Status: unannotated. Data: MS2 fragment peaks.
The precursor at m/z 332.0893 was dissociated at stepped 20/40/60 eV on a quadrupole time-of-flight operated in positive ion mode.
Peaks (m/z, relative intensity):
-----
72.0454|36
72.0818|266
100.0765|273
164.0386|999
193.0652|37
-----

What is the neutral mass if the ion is [M+H]+? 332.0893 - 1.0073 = 331.0820 Da.
Formula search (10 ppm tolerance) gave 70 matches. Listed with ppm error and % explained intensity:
C13H18NO7P -0.2 ppm, 100%
C16H9N7O2 +0.8 ppm, 100%
C10H16F3N3O4S +2.0 ppm, 100%
C15H13N3O6 +4.8 ppm, 100%
Equal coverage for C10H16F3N3O4S and C16H9N7O2 in the MS/MS; the formula we report is C10H16F3N3O4S (+2.0 ppm, RDBE 3).
Product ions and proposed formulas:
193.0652 C6H13N2O3S+, loss of C4H4F3NO
164.0386 C5H10NO3S+, loss of C5H7F3N2O
100.0765 C5H10NO+, loss of C5H7F3N2O3S
72.0818 C4H10N+, loss of C6H7F3N2O4S
72.0454 C3H6NO+, loss of C7H11F3N2O3S
Fragment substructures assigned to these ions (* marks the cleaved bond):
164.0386 *S(=O)(=O)C(C)C(=O)N(C)C
100.0765 *C(C)C(=O)N(C)C
72.0454 *C(=O)N(C)C
Compound: CC(C(=O)N(C)C)S(=O)(=O)N1CC(=O)N(CC(F)(F)F)C1; Formula: C10H16F3N3O4S
